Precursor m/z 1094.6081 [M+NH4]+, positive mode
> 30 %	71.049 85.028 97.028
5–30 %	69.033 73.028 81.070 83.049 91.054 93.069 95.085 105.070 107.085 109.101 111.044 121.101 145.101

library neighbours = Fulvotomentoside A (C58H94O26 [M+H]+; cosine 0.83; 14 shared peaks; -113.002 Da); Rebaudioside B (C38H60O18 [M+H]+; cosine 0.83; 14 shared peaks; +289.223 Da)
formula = C53H88O22
precursor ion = C53H92NO22+
fragments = 111.044 C6H7O2+, 97.028 C5H5O2+, 85.028 C4H5O2+, 83.049 C5H7O+, 81.070 C6H9+, 73.028 C3H5O2+, 71.049 C4H7O+, 69.033 C4H5O+
np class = Terpenoids / Triterpenoids / Oleanane triterpenoids
groups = alcohol, glycoside
smiles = C1(O)C(C)OC(OC2C(OC3COC(OC4CCC5(C)C(CCC6(C)C5CCC57OCC8(CCC(C)(CO)CC85)C(O)CC67C)C4(C)C)C(OC4OC(CO)C(O)C(O)C4O)C3O)OC(CO)C(O)C2O)C(O)C1O
name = ardisicrenoside A
reported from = Ardisia japonica, Ardisia crenata, Ardisia mamillata
instrument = Orbitrap ID-X
collision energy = 60% (normalized)
